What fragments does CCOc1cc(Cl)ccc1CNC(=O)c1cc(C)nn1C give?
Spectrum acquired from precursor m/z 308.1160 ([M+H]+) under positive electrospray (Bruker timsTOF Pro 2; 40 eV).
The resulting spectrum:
m/z 97.0762 | 51 [C5H9N2+]; 105.0701 | 63 [C8H9+]; 125.0156 | 57 [C7H6Cl+]; 134.0728 | 33; 141.0107 | 100 [C7H6ClO+]; 156.0218 | 43 [C7H7ClNO+]; 169.0422 | 72 [C9H10ClO+]
